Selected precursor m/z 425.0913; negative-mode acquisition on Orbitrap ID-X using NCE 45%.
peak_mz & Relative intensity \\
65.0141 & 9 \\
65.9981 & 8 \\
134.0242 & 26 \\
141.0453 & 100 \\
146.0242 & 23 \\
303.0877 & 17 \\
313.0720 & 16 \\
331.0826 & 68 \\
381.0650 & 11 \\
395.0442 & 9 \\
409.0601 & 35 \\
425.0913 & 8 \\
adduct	[M-H]-
formula	C20H18N4O5S
fragments	409.0601 C19H13N4O5S-; 381.0650 C18H13N4O4S-; 331.0826 C18H11N4O3-; 313.0720 C18H9N4O2-; 303.0877 C17H11N4O2-
smiles	COc1cccc(-c2nc3c(c(S(C)(=O)=O)nn3-c3ccccc3)c(=O)[nH]2)c1OC
